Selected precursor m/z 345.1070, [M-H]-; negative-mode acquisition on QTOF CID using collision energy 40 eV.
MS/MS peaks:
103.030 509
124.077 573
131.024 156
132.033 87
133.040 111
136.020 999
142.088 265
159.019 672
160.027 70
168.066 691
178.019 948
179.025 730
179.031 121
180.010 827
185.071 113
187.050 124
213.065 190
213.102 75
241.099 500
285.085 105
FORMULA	C15H17F3N2O4
SMILES	O=C(NC1CCC(C(=O)O)CC1)c1ncccc1OCC(F)(F)F
